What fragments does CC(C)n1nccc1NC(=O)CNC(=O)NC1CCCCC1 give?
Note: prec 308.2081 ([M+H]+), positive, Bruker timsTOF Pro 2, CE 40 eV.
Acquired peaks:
84.0558	100	C3H6N3+
110.0352	19	C4H4N3O+
126.1030	15	C6H12N3+
167.0568	14	C6H7N4O2+
141.0774	11	C5H9N4O+
149.0463	11	C6H5N4O+
124.0509	7	C5H6N3O+
96.0558	3	C4H6N3+
